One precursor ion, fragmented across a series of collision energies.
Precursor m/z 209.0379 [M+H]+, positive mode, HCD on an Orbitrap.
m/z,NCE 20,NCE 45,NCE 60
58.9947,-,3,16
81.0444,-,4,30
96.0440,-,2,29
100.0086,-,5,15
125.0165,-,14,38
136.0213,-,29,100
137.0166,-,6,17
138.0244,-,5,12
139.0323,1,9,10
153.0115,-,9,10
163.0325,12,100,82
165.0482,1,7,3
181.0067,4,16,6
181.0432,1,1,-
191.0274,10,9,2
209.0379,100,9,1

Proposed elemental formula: C9H8N2O2S. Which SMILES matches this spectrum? c1cn2c(C(=O)O)c(C3CC3)nc2s1.
